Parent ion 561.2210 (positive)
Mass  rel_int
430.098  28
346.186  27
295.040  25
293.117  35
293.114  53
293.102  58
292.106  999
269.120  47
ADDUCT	[2M+Na]+
NEUTRAL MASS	269.1164
FORMULA	C15H15N3O2
FRAGMENTS	292.106 C15H15N3NaO2+
RDBE	10
INSTRUMENT	Bruker timsTOF Pro 2
COLLISION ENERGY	40 eV
CCS	234.1
